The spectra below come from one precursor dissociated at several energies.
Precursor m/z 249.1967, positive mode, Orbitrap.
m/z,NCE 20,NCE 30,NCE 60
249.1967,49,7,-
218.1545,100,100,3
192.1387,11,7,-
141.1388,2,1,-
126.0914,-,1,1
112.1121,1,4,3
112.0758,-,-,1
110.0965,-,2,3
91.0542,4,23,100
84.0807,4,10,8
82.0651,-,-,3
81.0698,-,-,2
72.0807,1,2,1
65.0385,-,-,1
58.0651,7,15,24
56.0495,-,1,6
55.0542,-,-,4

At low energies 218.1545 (C14H20NO+) dominates the spectrum; 91.0542 (C7H7+) does so at high energies.
1. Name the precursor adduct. [M+H]+
2. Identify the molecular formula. C15H24N2O
3. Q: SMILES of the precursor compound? CNCCN1CCC(OCc2ccccc2)CC1
